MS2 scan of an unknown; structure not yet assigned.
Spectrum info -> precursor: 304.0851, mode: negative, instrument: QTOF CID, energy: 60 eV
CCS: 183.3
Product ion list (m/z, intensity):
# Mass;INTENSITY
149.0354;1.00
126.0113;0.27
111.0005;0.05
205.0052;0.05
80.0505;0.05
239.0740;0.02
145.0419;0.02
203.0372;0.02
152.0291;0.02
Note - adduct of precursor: [M-H]-. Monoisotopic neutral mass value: 305.0931. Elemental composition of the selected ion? C15H15ClN3O2-. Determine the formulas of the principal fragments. 149.0354 C7H5N2O2-; 126.0113 C6H5ClN-; 111.0005 C6H4Cl-. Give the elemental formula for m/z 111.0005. C6H4Cl-. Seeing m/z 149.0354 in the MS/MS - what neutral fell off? C8H10ClN. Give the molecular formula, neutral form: C15H16ClN3O2. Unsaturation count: 9. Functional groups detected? amide; aniline nitrogen; benzene ring; pyridine; aryl chloride. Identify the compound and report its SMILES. CCNc1ccc(Cl)cc1C(=O)Nc1c[nH]c(=O)c(C)c1.
